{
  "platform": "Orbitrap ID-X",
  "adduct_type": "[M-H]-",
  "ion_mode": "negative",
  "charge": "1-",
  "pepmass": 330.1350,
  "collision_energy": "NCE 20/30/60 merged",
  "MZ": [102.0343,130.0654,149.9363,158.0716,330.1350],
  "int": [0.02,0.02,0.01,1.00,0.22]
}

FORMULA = C19H17N5O
GROUPS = amide, nitrile, benzene ring, pyridine, pyrazole
SMILES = Cc1cc(-c2ccncc2)nn1CCNC(=O)c1cccc(C#N)c1
